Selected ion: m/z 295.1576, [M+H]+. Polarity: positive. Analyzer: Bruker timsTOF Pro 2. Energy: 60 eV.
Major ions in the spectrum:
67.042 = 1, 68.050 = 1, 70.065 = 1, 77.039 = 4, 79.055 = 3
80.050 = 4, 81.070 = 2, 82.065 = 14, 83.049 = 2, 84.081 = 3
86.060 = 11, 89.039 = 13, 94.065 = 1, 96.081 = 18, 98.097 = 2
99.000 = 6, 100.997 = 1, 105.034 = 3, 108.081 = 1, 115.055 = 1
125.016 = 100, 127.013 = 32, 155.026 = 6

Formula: C16H23ClN2O
Smiles: NC(=O)CC1CCN(CCCc2ccc(Cl)cc2)CC1
Name: 2-{1-[3-(4-chlorophenyl)propyl]piperidin-4-yl}acetamide
